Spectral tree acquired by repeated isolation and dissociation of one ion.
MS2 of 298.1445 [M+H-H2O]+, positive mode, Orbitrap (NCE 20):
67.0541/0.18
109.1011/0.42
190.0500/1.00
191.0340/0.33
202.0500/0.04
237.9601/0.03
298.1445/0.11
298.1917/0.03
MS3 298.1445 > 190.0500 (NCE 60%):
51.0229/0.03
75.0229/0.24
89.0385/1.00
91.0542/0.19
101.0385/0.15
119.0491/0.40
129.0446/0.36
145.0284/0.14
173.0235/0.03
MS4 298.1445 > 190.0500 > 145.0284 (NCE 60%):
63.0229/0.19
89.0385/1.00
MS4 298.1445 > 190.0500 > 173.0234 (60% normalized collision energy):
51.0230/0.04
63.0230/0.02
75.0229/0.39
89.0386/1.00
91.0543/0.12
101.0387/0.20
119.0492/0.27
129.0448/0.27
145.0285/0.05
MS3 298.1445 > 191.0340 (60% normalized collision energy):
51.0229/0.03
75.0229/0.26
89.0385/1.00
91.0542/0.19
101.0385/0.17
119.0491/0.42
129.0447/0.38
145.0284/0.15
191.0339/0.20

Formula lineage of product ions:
C18H20NO3+ -(C8H12)-> C10H8NO3+ -(CH3NO)-> C9H5O2+
C18H20NO3+ -(C8H12)-> C10H8NO3+ -(H3N)-> C10H5O3+
Formula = C18H21NO4
Smiles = C1CCCCCC1(O)CNC(=O)c1cc2ccccc2oc1=O
